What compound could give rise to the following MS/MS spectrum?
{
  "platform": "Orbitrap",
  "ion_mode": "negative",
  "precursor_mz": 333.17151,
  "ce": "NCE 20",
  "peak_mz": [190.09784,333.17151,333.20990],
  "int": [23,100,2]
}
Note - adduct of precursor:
[M-H]-
So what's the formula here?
C20H22N4O
Translate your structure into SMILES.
O=C(NCCc1c[nH]c2ccccc12)c1ccc(NCC2CC2)nc1
